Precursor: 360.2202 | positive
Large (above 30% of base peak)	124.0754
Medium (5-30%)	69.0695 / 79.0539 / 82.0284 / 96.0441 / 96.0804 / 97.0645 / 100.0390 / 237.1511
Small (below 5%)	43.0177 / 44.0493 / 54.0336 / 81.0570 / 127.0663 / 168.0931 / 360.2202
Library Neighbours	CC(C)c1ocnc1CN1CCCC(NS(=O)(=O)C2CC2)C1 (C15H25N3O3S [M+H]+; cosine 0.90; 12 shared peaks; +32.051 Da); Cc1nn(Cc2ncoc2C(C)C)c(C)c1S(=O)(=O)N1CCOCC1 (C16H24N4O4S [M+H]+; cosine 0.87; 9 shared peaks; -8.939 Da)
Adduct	[M+H]+
Neutral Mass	359.2121
Formula	C19H26FN5O
Fragments	237.1511 C12H18FN4+; 124.0754 C7H10NO+; 96.0804 C6H10N+; 96.0441 C5H6NO+; 82.0284 C4H4NO+
Smiles	CCc1ncnc(N2CC3CN(Cc4ncoc4C(C)C)CC3C2)c1F
Instrument	Orbitrap ID-X
Collision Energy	NCE 45
